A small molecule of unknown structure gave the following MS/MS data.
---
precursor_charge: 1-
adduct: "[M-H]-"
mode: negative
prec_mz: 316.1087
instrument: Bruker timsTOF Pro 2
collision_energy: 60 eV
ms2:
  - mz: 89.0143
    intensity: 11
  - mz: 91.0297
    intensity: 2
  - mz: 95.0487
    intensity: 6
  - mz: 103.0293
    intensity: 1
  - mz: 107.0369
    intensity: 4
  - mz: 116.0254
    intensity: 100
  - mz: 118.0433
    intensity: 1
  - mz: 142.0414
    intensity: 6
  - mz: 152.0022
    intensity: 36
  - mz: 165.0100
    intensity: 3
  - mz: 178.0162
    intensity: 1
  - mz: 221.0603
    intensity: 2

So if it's [M-H]-, the molecule itself is 316.1087 + 1.0073 = 317.1160 Da.
Elemental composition C14H16ClN7 (+1.3 ppm, RDBE 10), picked from 51 formulas within 10 ppm.
Interpretation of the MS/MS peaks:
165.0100 C7H4ClN3-, loss of C7H11N4
152.0022 C6H3ClN3-, loss of C8H12N4
142.0414 C8H4N3-, loss of C6H11ClN4
116.0254 C6H2N3-, loss of C8H13ClN4
107.0369 C4H3N4-, loss of C10H12ClN3
95.0487 C4H5N3-, loss of C10H10ClN4
89.0143 C5HN2-, loss of C9H14ClN5
Note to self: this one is Cc1nc(CN2CCN(c3ncc(C#N)cc3Cl)CC2)n[nH]1, C14H16ClN7.
